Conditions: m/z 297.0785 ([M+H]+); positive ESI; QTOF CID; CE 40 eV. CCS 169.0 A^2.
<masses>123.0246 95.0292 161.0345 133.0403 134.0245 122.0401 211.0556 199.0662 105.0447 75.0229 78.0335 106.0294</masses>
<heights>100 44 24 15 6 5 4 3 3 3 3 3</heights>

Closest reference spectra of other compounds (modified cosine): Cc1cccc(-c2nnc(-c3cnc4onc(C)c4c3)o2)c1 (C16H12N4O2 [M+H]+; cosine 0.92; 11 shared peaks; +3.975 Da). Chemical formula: C15H9FN4O2. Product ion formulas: 105.0447 C6H5N2+, 95.0292 C6H4F+, 75.0229 C6H3+. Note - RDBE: 13. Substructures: benzene ring, pyridine, aryl fluoride. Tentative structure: c1(F)ccc(-c2nnc(-c3cnc4onc(C)c4c3)o2)cc1.
